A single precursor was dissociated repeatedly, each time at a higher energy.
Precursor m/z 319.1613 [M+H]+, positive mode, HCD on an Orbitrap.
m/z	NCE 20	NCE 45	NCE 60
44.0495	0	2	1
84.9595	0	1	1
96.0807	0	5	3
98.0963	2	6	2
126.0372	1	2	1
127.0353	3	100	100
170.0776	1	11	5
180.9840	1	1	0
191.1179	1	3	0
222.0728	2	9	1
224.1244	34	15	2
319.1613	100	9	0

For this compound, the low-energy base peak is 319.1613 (C18H21F2N2O+) and the high-energy base peak is 127.0353 (C7H5F2+).
Fragments	224.1244 C13H16F2N+; 170.0776 C9H10F2N+; 127.0353 C7H5F2+
Formula	C18H20F2N2O
Smiles	O(CC1CCCN(Cc2c(F)cccc2F)C1)c1ccncc1
